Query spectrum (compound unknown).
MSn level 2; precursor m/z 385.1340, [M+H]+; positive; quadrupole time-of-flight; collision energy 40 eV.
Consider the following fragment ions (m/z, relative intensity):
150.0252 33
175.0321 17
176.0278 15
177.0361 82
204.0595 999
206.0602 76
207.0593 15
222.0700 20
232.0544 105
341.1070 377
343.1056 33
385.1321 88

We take [M+H]+, so the intact neutral weighs 385.1340 - 1.0073 = 384.1267 Da.
Note: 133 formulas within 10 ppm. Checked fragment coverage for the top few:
C16H21FN4O4S -0.1 ppm, 98%
C14H15F3N8O2 -0.7 ppm, 98%
C12H20N10OS2 +1.1 ppm, 98%
C19H20N4O3S +2.9 ppm, 98%
Product-ion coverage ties C19H20N4O3S with C14H15F3N8O2; formula assigned as C19H20N4O3S (+2.9 ppm, RDBE 12).
Fragment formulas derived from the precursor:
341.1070 C17H17N4O2S+, loss of C2H4O
232.0544 C11H10N3OS+, loss of C8H11NO2
204.0595 C10H10N3S+, loss of C9H11NO3
Fragment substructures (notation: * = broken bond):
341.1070 *Oc1ccc(NC(=O)C2CCCN2c2ncnc3sccc23)cc1
232.0544 *C(=O)C1CCCN1c1ncnc2sccc12
204.0595 *C1CCCN1c1ncnc2sccc12
This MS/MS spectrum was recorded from COCOc1ccc(NC(=O)C2CCCN2c2ncnc3sccc23)cc1, which has the formula C19H20N4O3S.
